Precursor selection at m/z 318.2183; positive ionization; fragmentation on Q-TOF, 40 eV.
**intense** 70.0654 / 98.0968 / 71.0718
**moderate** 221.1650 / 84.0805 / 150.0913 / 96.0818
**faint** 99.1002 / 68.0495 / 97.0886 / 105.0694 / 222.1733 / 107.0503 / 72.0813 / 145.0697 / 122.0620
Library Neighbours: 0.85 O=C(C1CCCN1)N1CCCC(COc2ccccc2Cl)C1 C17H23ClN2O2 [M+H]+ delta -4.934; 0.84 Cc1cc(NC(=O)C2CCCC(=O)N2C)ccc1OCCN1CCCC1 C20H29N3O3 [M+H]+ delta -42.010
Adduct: [M+H]+
Formula: C18H27N3O2
Fragments: 221.1650 C13H21N2O+, 150.0913 C9H12NO+, 98.0968 C6H12N+, 84.0805 C5H10N+, 70.0654 C4H8N+
Diagnostic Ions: 70.0654 = pyrrolinium (proline/pyrrolidine immonium)
Rdbe: 7
Groups: amide; secondary amine; tertiary amine; benzene ring; pyrrolidine
Smiles: Cc1cc(NC(=O)C2CCCN2)ccc1OCCN1CCCC1
